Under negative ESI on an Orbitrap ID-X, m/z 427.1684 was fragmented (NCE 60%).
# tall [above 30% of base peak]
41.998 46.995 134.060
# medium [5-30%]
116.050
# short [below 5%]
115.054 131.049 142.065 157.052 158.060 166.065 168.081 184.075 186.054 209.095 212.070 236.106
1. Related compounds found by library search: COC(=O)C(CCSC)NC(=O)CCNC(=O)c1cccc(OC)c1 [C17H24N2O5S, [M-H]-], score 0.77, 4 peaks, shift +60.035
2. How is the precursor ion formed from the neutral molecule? [M-H]-
3. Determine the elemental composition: C23H28N2O4S
4. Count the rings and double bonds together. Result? 11
5. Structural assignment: COC(=O)C(CCSC)NC(=O)C(Cc1ccccc1)NC(=O)c1ccc(C)cc1
